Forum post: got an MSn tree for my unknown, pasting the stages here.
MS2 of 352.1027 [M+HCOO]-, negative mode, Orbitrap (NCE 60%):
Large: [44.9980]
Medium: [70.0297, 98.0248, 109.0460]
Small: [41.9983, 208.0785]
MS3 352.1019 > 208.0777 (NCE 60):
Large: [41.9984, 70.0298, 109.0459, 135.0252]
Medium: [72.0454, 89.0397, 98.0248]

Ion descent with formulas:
C17H19FNO4S- -(C6H8O2S)-> C11H11FNO2-
FORMULA: C16H18FNO2S
SMILES: c1cc(CC(C)(O)CNC(=O)Cc2ccc(F)cc2)cs1
